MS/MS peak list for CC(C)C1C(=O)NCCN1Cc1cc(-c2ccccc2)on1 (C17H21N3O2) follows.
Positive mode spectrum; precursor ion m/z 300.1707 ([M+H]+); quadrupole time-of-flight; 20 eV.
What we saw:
127.124 / 9, 155.119 / 2, 201.103 / 16, 229.134 / 4, 272.177 / 100, 300.172 / 3
CCS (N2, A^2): 174.2
